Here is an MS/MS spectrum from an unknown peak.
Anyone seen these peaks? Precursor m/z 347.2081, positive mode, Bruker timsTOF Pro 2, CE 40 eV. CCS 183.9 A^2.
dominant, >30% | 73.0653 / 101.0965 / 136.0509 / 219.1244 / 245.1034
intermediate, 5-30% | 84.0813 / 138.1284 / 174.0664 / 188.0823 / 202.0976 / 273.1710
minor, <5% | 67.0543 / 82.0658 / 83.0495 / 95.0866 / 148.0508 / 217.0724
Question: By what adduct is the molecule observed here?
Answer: [M+H]+
Question: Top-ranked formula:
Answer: C18H26N4O3
Question: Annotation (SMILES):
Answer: CCOC(C(=O)N1CCC(n2c(=O)[nH]c3cccnc32)CC1)C(C)C
Question: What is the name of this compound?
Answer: 3-[1-(2-ethoxy-3-methylbutanoyl)piperidin-4-yl]-1H,2H,3H-imidazo[4,5-b]pyridin-2-one
